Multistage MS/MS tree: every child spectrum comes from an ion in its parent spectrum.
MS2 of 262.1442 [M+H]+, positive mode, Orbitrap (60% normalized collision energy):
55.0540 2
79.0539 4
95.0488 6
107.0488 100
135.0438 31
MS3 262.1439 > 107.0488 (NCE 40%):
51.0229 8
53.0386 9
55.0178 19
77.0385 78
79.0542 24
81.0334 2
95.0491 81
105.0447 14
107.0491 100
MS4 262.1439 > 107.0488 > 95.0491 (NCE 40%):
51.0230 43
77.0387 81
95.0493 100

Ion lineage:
C15H20NO3+ -(C8H13NO2)-> C7H7O+ -(C)-> C6H7O+
Q: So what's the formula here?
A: C15H19NO3
Q: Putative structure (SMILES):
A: C(=O)(O)c1ccc(CNC(=O)CCC2CCC2)cc1
